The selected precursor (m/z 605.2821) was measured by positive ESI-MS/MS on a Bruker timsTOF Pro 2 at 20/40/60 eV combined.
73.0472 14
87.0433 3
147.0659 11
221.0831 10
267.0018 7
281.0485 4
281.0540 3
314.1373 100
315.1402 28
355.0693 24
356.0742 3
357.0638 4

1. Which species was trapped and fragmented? [2M+Na]+
2. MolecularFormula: C16H21NO4
3. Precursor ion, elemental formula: C32H42N2NaO8+
4. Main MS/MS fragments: 314.1373 C16H21NNaO4+, 87.0433 C4H7O2+
5. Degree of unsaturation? 7
6. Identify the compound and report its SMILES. c1ccc(C)cc1OCCCC(=O)N1CCC(C(=O)O)C1
